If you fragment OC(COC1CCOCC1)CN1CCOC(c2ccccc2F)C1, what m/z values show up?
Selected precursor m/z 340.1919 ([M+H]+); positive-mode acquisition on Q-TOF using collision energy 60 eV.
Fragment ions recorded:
-----
77.0395:24%
103.0547:100%
109.0453:90%
118.0656:21%
123.0610:92%
135.0485:29%
136.0570:21%
147.0610:18%
148.0565:62%
150.0717:55%
164.0880:35%
194.0987:18%
-----
